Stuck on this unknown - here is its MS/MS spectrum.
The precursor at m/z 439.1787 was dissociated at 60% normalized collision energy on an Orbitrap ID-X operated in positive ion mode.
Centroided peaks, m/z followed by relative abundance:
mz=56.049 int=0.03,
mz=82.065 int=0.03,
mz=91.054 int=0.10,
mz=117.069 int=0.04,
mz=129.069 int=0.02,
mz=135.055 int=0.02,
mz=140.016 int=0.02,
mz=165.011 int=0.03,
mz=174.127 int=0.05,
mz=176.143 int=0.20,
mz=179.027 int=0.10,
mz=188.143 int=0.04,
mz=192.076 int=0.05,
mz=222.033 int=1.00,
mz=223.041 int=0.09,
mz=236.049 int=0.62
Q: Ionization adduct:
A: [M+H]+
Q: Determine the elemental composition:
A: C23H26N4O3S
Q: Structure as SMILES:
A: Cn1c(=O)c2c(SCC(=O)N3CCC(Cc4ccccc4)CC3)ccnc2n(C)c1=O
